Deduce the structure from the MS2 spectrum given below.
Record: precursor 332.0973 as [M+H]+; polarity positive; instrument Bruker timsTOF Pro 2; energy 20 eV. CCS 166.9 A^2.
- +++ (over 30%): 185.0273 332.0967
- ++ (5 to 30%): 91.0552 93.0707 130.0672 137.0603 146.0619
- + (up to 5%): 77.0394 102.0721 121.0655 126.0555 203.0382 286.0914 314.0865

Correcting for [M+H]+, the parent compound comes out at 332.0973 - 1.0073 = 331.0900 Da.
Accurate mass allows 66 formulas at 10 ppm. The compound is C14H18FNO5S (+3.2 ppm, 6 rings plus double bonds).
Fragment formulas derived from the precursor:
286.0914 C13H17FNO3S+, loss of formic acid (or H2O + CO) (CH2O2)
146.0619 C6H9FNO2+, loss of C8H10O3S
130.0672 C6H9FNO+, loss of C8H10O4S
121.0655 C5H10FO2+, loss of C9H9NO3S
93.0707 C4H10FO+, loss of C10H9NO4S
91.0552 C4H8FO+, loss of C10H11NO4S
Which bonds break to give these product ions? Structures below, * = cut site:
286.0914 *C(F)C1CCN(S(=O)(=O)c2cc(C)ccc2OC)C1
146.0619 *N1CCC(C(F)C(=O)O)C1
130.0672 *C(=O)C(F)C1CCN(*)C1
All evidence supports C14H18FNO5S with the connectivity COc1ccc(C)cc1S(=O)(=O)N1CCC(C(F)C(=O)O)C1.
